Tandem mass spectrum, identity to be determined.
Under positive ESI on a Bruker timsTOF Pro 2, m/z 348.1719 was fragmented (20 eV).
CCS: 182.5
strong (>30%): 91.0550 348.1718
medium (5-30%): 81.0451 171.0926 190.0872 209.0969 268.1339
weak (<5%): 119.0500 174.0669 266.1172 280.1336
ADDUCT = [M+H]+
FRAGMENTS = 190.0872 C11H12NO2+, 171.0926 C11H11N2+, 119.0500 C8H7O+, 91.0550 C7H7+, 81.0451 C4H5N2+
DIAGNOSTIC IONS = 91.0550 = benzyl/tropylium
FORMULA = C21H21N3O2
GROUPS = amide; benzene ring; pyrazole
SMILES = CN(Cc1cnn(Cc2ccccc2)c1)C(=O)C1Cc2ccccc2O1
